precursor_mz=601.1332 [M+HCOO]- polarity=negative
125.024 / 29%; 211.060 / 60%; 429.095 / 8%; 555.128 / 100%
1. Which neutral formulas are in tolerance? C22H29ClF3N2O7P (-0.5 ppm), C20H25F4N4O8P (+0.7 ppm), C35H24O5S (+1.0 ppm), C31H24O10 (-3.5 ppm); 376 CHNOPSFCl formulas within 5 ppm
2. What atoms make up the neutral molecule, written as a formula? C31H24O10
3. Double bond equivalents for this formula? 20
4. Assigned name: Sikokianin C
5. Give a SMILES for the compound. COc1ccc(C2Oc3cc(O)cc(O)c3C(=O)C2C2C(=O)c3c(O)cc(O)cc3OC2c2ccc(O)cc2)cc1
6. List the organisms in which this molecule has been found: Wikstroemia indica, Wikstroemia sikokiana, Stellera chamaejasme
7. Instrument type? Orbitrap ID-X
8. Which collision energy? NCE 15
